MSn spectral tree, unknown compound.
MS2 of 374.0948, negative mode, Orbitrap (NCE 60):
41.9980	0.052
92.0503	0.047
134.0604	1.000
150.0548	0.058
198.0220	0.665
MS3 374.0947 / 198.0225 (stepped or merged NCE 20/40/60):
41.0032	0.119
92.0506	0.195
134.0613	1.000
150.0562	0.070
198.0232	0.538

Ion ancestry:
C15H21ClN3O4S-, minus C7H13ClN2O gives C8H8NO3S-
Q: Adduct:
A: [M+Cl]-
Q: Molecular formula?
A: C15H21N3O4S
Q: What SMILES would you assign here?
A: CC(=O)Nc1ccc(S(=O)(=O)NNC(=O)C2CCCCC2)cc1
Q: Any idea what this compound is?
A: N-(4-{[2-(cyclohexylcarbonyl)hydrazino]sulfonyl}phenyl)acetamide
